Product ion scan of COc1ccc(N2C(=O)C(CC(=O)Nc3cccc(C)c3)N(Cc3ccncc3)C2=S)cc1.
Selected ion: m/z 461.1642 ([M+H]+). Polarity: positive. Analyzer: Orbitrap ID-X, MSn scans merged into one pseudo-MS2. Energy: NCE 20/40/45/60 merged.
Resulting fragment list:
mz: [92.0494, 65.0385, 461.1648, 119.0603, 312.0803, 235.0537, 93.0571, 83.9901, 166.0321, 176.0707, 151.0324, 94.0650, 123.0678, 134.0600, 204.0656, 135.0916]
intensity: [1000, 341, 316, 272, 191, 135, 100, 96, 81, 62, 50, 44, 36, 34, 34, 33]
annotation: ["C6H6N+", "C5H5+", "C25H25N4O3S+", "C7H7N2+", "C16H14N3O2S+", "C11H11N2O2S+", "C6H7N+", null, "C8H8NOS+", "C10H10NO2+", "C7H7N2S+", "C6H8N+", "C7H9NO+", "C8H8NO+", "C11H10NO3+", "C8H11N2+"]
